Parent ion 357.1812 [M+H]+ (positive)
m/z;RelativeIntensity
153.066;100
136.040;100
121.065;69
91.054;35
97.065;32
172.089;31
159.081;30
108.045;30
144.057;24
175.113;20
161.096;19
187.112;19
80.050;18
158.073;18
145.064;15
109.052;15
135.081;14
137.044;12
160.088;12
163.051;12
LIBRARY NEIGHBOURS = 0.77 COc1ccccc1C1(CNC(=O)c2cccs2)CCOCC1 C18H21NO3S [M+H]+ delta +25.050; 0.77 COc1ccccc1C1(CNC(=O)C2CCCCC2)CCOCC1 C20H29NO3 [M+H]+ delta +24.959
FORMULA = C20H24N2O4
FRAGMENTS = 172.089 C12H12O+, 159.081 C11H11O+, 153.066 C7H9N2O2+, 136.040 C7H6NO2+, 121.065 C8H9O+, 108.045 C6H6NO+, 97.065 C6H9O+, 91.054 C7H7+
NAME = N-{[4-(2-methoxyphenyl)oxan-4-yl]methyl}-1-methyl-2-oxo-1,2-dihydropyridine-4-carboxamide
SMILES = COc1ccccc1C1(CNC(=O)c2ccn(C)c(=O)c2)CCOCC1
INSTRUMENT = Bruker timsTOF Pro 2
COLLISION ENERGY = 40 eV
CCS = 188.0
